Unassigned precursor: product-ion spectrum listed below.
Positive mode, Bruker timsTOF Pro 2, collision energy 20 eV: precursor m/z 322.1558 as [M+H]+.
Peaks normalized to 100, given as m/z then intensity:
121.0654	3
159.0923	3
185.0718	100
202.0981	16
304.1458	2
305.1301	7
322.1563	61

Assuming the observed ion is [M+H]+, M is 322.1558 - 1.0073 = 321.1485 Da.
33 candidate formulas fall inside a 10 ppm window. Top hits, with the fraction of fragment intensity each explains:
C16H20FN3O3 -1.1 ppm, 99%
C10H21FN7O2P +2.1 ppm, 98%
C19H19N3O2 +2.5 ppm, 100%
C9H17F2N9O2 +3.7 ppm, 100%
C12H16FN9O +7.3 ppm, 94%
Rather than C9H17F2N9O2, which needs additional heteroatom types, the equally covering C19H19N3O2 is selected (+2.5 ppm, RDBE 12).
Fragment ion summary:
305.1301 C19H17N2O2+, loss of ammonia (H3N)
202.0981 C11H12N3O+, loss of C8H8O
185.0718 C11H9N2O+, loss of C8H11NO
Which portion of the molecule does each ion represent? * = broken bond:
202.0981 *NC(=O)c1cn(-c2ccccc2)nc1C
185.0718 *C(=O)c1cn(-c2ccccc2)nc1C
The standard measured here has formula C19H19N3O2 and structure Cc1nn(-c2ccccc2)cc1C(=O)NC(CO)c1ccccc1.
